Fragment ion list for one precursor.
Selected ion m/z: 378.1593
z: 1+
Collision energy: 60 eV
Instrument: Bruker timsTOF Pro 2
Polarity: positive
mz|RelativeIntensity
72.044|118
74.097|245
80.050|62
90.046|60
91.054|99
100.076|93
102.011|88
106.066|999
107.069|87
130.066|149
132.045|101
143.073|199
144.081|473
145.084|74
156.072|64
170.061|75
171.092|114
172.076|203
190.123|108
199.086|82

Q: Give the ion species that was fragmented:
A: [M+H]+
Q: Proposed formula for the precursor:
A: C19H25ClN3O3+
Q: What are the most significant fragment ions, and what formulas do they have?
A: 144.081 C10H10N+, 106.066 C7H8N+, 74.097 C4H12N+
Q: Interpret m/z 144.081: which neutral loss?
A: C9H15ClN2O3
Q: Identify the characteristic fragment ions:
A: 91.054 = benzyl/tropylium
Q: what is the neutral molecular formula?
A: C19H24ClN3O3
Q: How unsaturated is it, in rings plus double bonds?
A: 9
Q: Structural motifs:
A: amide; benzene ring; aryl chloride
Q: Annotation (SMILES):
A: CCN(CC)C(=O)Cc1ccc(NC(=O)CCc2c(C)noc2Cl)cc1
